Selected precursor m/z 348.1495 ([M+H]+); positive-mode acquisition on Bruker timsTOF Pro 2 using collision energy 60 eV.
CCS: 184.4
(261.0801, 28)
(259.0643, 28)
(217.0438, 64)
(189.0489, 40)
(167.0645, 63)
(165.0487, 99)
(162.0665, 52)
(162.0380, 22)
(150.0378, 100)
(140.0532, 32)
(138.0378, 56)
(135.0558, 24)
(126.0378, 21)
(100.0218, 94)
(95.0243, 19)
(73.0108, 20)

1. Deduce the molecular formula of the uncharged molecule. C16H21N5O2S
2. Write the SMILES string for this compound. CCOc1cc(N2CCC(NC(C)=O)(c3nc(C)cs3)C2)ncn1
3. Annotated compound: N-[1-(6-ethoxypyrimidin-4-yl)-3-(4-methyl-1,3-thiazol-2-yl)pyrrolidin-3-yl]acetamide
